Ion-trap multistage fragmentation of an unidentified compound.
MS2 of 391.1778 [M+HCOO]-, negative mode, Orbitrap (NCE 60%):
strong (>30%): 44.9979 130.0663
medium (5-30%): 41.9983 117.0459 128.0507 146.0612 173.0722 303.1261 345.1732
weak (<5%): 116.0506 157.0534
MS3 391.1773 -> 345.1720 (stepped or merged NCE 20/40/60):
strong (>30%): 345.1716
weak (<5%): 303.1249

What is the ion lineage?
C22H23N4O3- -(CH2O2)-> C21H21N4O-
1. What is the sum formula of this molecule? C21H22N4O
2. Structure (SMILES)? CC(C)n1cnc2cc(CNC(=O)Cc3c[nH]c4ccccc34)ccc21
3. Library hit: 2-(1H-INDOL-3-YL)-N-{[1-(PROPAN-2-YL)-1H-1,3-BENZODIAZOL-5-YL]METHYL}ACETAMIDE
